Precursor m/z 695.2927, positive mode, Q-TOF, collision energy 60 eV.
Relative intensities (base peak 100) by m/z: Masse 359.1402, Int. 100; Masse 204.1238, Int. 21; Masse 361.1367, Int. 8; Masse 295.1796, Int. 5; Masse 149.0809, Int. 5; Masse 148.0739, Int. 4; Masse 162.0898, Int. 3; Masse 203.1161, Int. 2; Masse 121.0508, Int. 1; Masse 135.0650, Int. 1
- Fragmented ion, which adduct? [2M+Na]+
- Formula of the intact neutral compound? C17H24N2O3S
- Identify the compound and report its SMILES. O=C(C1CCCN(S(=O)(=O)Cc2ccccc2)C1)N1CCCC1
